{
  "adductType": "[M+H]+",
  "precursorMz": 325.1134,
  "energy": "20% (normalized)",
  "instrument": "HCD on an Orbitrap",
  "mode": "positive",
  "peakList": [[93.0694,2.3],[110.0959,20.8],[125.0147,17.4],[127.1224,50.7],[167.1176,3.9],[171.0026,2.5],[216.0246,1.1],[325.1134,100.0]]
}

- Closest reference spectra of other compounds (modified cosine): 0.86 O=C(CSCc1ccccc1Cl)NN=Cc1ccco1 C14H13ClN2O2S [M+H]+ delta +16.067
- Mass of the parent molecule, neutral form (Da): 324.1063
- Elemental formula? C16H21ClN2OS
- For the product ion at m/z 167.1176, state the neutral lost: C7H7ClS
- SMILES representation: O=C(CSCc1ccccc1Cl)NN=C1CCCCCC1
